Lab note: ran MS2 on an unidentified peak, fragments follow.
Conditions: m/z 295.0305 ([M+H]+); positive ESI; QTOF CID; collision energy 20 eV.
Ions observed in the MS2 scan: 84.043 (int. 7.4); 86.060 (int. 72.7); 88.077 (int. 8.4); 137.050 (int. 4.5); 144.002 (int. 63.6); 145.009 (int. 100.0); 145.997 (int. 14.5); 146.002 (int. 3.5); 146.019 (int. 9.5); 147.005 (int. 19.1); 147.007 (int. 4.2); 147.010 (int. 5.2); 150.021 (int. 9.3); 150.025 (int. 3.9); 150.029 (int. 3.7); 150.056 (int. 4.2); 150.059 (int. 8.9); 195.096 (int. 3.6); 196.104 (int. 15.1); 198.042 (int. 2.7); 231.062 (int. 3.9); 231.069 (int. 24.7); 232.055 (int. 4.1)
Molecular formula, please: C10H12ClFN2O3S. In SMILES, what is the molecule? C1COCCN1S(=O)(=O)Nc1ccc(F)c(Cl)c1. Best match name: N-(3-chloro-4-fluorophenyl)morpholine-4-sulfonamide.
